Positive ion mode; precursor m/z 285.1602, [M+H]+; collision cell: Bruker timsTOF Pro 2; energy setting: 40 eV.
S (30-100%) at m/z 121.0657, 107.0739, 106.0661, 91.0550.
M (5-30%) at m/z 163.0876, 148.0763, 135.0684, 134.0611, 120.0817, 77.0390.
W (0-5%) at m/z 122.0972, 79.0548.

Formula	C17H20N2O2
Smiles	COc1cccc(CNC(=O)c2cccc(N(C)C)c2)c1
